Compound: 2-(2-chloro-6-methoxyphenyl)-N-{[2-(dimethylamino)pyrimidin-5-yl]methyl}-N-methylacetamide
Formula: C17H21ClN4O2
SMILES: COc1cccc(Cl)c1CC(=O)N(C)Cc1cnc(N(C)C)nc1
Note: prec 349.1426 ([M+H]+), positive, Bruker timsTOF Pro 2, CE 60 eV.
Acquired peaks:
<peaks>
122.0719 (100) <C6H8N3+>
125.0156 (79) <C7H6Cl+>
136.0878 (60) <C7H10N3+>
165.1140 (28) <C8H13N4+>
109.0767 (27)
95.0608 (23) <C5H7N2+>
155.0266 (17) <C8H8ClO+>
151.0987 (16) <C7H11N4+>
138.1030 (14) <C7H12N3+>
119.0610 (12) <C7H7N2+>
89.0391 (10) <C7H5+>
124.0871 (9) <C6H10N3+>
</peaks>
